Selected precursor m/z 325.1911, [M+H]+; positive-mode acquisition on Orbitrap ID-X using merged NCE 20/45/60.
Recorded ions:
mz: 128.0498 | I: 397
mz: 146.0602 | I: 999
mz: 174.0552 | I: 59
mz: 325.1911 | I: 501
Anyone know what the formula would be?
C20H24N2O2
Enter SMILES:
C1CN(C(=O)c2nccc3ccccc23)CCC1C1CCOCC1
